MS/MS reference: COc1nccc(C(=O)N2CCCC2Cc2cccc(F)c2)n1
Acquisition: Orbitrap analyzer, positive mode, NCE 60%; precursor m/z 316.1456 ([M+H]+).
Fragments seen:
<peaks>
picco 109.045 int. 1000 <C7H6F+>
picco 109.039 int. 948 <C5H5N2O+>
picco 135.060 int. 433 <C9H8F+>
picco 115.054 int. 167 <C9H7+>
picco 95.024 int. 155 <C4H3N2O+>
picco 110.047 int. 123 <C5H6N2O+>
picco 82.028 int. 122 <C4H4NO+>
picco 111.055 int. 115 <C5H7N2O+>
picco 123.060 int. 114 <C8H8F+>
picco 70.065 int. 101 <C4H8N+>
picco 67.054 int. 82 <C5H7+>
picco 81.044 int. 81 <C4H5N2+>
</peaks>
